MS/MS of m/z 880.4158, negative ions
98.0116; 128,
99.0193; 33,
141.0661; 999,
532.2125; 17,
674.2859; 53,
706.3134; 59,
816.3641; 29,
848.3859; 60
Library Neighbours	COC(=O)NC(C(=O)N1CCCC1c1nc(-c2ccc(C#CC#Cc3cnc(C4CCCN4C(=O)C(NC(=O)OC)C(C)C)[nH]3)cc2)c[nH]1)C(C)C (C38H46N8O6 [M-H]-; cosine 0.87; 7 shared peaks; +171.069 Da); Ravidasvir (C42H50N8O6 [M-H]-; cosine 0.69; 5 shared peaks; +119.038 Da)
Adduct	[M-H]-
Formula	C49H55N9O7
Neutral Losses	CH4O (methanol) to 848.3859
Name	Elbasvir
Smiles	COC(=O)NC(C(=O)N1CCCC1c1ncc(-c2ccc3c(c2)OC(c2ccccc2)n2c-3cc3cc(-c4cnc(C5CCCN5C(=O)C(NC(=O)OC)C(C)C)[nH]4)ccc32)[nH]1)C(C)C
Instrument	Orbitrap ID-X
Collision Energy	stepped or merged NCE 20/30/60
